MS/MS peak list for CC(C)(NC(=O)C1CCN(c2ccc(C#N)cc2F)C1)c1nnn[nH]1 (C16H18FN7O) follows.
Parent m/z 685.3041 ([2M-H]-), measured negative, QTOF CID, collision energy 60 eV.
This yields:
Peak: 81.047, Intensity: 16
Peak: 109.051, Intensity: 100 <C4H5N4->
Peak: 135.037, Intensity: 34 <C7H4FN2->
Peak: 212.083, Intensity: 54 <C12H10N3O->
Peak: 232.088, Intensity: 91
Peak: 272.120, Intensity: 79 <C15H15FN3O->
Ion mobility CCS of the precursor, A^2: 262.8
